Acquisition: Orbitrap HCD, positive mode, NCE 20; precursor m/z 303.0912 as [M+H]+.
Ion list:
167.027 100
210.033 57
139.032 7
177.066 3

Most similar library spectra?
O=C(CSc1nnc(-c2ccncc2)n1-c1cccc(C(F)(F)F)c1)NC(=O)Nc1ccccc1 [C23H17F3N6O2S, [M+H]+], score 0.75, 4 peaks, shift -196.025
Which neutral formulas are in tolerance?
C14H14N4O2S (+0.6 ppm), C22H10N2 (-1.6 ppm), C12H16FN2O4P (+2.5 ppm), C11H15FN4O3S (-3.2 ppm), C11H12F2N4O4 (+4.2 ppm); 26 CHNOPSFCl formulas within 5 ppm
So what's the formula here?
C14H14N4O2S
What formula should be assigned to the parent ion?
C14H15N4O2S+
Annotated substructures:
amide, imide, urea, thioether, benzene ring
Deduced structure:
Cc1ccc(SCC(=O)NC(=O)Nc2ccccc2)nn1
Can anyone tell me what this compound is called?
N-{[(6-methyl-3-pyridazinyl)sulfanyl]acetyl}-N'-phenylurea
